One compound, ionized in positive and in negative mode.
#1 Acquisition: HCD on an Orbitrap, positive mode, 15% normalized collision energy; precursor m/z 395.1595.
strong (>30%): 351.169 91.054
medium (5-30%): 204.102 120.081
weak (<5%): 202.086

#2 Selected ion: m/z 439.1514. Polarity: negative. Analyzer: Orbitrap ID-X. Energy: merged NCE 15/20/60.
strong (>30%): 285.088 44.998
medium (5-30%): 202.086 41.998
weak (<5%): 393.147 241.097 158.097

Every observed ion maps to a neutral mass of 394.1522 from 395.1595 as [M+H]+; 394.1532 from 439.1514 as [M+HCOO]-.
Elemental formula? C22H22N2O5
For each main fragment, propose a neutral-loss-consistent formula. from the [M+HCOO]- precursor, 393.147 C22H21N2O5-, 285.088 C15H13N2O4-, 241.097 C14H13N2O2-, 44.998 CHO2-, 41.998 CNO-
Can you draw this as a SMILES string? O=C(NCC(=O)N1CCC2(CC1)OC(=O)c1ccccc12)OCc1ccccc1
